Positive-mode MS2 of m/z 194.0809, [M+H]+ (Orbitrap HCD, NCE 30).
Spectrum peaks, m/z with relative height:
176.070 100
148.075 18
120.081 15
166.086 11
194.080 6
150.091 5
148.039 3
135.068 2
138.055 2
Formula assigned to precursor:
C10H12NO3+
Which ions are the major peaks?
176.070 C10H10NO2+, 166.086 C9H12NO2+, 150.091 C9H12NO+, 148.075 C9H10NO+, 120.081 C8H10N+
Which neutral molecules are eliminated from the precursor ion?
H2O (water) to 176.070; CO (carbon monoxide) to 166.086; CO2 (carbon dioxide) to 150.091; CH2O2 (formic acid (or H2O + CO)) to 148.075
Proposed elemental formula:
C10H11NO3
Anyone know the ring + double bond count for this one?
6
Candidate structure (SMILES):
CN1CCOc2c(C(=O)O)cccc21
